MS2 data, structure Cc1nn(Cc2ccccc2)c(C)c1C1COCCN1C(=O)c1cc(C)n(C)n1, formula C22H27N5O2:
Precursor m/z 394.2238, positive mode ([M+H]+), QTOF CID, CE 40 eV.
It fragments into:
91.0548 47 "C7H7+"
122.0721 14 "C6H8N3+"
123.0561 100 "C6H7N2O+"
166.0982 35 "C8H12N3O+"
208.1081 7 "C10H14N3O2+"
213.1015 3 "C13H13N2O+"
229.1340 6 "C14H17N2O+"
CCS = 201.7
